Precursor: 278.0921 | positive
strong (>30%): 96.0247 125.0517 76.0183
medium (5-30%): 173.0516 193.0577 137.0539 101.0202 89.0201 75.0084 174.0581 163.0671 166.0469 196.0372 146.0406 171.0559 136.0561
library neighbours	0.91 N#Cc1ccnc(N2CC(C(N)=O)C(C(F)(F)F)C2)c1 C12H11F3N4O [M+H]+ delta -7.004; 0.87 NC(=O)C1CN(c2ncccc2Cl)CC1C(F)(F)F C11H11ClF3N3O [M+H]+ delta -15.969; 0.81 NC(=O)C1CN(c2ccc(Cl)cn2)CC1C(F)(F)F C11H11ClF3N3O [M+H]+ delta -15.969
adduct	[M+H]+
formula	C11H11F4N3O
fragments	193.0577 C10H7F2N2+; 166.0469 C6H7F3NO+; 163.0671 C9H8FN2+; 101.0202 C5H3F2+; 96.0247 C5H3FN+; 89.0201 C4H3F2+; 76.0183 C5H2N+; 75.0084 C5HN+
smiles	NC(=O)C1CN(c2ncccc2F)CC1C(F)(F)F
instrument	Bruker timsTOF Pro 2
collision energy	60 eV
ccs	148.1
